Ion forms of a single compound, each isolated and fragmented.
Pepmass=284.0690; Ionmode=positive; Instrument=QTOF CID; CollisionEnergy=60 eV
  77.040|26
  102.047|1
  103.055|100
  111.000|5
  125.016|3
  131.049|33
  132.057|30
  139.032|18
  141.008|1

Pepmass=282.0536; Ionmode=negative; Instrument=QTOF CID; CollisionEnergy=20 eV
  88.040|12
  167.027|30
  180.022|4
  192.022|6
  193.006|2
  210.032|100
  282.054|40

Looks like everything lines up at 283.0617 from 284.0690 as [M+H]+, 283.0609 from 282.0536 as [M-H]- neutral.
Q: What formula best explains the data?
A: C13H14ClNO4
Q: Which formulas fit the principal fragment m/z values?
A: from the [M+H]+ precursor, 139.032 C8H8Cl+, 131.049 C9H7O+, 111.000 C6H4Cl+, 103.055 C8H7+, 77.040 C6H5+
Q: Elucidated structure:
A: O=C(O)CCNC(=O)C1COc2ccc(Cl)cc2C1
